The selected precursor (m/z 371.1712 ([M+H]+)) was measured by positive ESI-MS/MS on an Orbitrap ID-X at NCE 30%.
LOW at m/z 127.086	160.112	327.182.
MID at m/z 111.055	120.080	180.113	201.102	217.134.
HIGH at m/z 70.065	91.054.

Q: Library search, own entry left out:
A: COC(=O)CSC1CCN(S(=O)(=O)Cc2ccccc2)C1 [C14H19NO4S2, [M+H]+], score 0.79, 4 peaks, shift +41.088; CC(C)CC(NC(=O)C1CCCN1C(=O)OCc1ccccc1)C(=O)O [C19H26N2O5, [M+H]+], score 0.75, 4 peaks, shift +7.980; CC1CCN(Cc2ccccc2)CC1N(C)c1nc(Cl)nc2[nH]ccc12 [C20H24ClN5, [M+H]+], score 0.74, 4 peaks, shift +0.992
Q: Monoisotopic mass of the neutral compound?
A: 370.1641
Q: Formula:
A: C19H22N4O4
Q: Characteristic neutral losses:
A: CO2 (carbon dioxide) to 327.182
Q: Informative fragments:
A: 91.054 = benzyl/tropylium, 70.065 = pyrrolinium (proline/pyrrolidine immonium)
Q: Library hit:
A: benzyl N-(2-{3-[(2-methylpyrimidin-4-yl)oxy]pyrrolidin-1-yl}-2-oxoethyl)carbamate
Q: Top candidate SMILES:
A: Cc1nccc(OC2CCN(C(=O)CNC(=O)OCc3ccccc3)C2)n1
